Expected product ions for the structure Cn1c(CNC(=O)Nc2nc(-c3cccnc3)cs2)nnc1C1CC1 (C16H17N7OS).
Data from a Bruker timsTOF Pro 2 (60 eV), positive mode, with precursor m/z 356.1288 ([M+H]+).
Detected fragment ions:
68.050  16%; 82.066  38%; 134.071  11% [C7H8N3+]; 136.022  22%; 136.087  100% [C7H10N3+]; 178.044  23% [C8H8N3S+]; 179.093  24% [C8H11N4O+]; 204.022  15% [C9H6N3OS+]
